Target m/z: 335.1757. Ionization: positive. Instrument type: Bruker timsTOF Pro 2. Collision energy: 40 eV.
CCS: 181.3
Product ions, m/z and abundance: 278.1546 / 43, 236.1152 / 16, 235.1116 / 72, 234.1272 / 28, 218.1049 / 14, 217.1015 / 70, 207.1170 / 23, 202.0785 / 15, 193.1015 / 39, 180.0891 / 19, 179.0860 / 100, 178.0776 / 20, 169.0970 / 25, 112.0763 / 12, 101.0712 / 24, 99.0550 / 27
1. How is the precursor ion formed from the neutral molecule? [M+H]+
2. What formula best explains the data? C21H22N2O2
3. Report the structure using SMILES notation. O=C1CN(C(=O)CCCc2ccc3c(c2)-c2ccccc2C3)CCN1
4. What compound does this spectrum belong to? 4-[4-(9H-fluoren-3-yl)butanoyl]piperazin-2-one
